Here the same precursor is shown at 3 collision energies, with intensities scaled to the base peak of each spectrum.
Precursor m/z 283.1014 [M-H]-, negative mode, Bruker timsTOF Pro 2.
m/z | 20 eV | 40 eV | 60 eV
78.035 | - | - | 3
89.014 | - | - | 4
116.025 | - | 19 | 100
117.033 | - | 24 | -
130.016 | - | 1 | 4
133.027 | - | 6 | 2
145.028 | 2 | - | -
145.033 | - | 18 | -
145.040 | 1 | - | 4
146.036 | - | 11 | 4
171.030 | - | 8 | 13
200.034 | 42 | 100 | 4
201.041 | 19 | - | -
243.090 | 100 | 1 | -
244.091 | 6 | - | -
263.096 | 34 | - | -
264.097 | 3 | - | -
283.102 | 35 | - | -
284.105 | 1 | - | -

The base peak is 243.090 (C12H11N4O2-) when the collision energy is low and 116.025 (C6H2N3-) when it is high.
Question: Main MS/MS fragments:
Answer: 263.096 C12H12FN4O2-; 243.090 C12H11N4O2-; 171.030 C8H3N4O-; 146.036 C7H4N3O-; 116.025 C6H2N3-
Question: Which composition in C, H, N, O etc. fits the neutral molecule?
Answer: C12H14F2N4O2
Question: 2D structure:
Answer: CC(C)N(CC(F)F)C(=O)c1cccn2c(=O)[nH]nc12
